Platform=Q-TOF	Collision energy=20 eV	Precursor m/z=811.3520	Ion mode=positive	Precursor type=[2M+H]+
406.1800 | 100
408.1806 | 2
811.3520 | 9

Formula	C20H27N3O4S
